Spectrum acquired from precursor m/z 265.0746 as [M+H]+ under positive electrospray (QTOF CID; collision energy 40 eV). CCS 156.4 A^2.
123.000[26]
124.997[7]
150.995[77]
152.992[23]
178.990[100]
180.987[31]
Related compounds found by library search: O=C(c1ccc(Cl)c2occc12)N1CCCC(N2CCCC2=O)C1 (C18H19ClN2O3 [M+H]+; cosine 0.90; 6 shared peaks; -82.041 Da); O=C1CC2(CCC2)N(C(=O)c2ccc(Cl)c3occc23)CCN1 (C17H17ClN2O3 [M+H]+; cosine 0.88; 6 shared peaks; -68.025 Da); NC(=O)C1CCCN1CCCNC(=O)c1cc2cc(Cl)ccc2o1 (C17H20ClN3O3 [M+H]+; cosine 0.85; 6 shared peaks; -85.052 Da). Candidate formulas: C9H14FN2O4P (-0.8 ppm), C13H13ClN2O2 (+2.9 ppm), C19H8N2 (-5.4 ppm), C6H10ClFN8O (+8.8 ppm), C10H17ClN2O2S (-9.9 ppm); 34 CHNOPSFCl formulas within 10 ppm. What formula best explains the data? C13H13ClN2O2. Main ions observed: 178.990 C9H4ClO2+, 150.995 C8H4ClO+, 123.000 C7H4Cl+. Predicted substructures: amide; primary amine; benzene ring; pyrrolidine; furan; aryl chloride. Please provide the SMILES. NC1CCN(C(=O)c2ccc(Cl)c3occc23)C1. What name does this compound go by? 1-(7-chloro-1-benzofuran-4-carbonyl)pyrrolidin-3-amine.
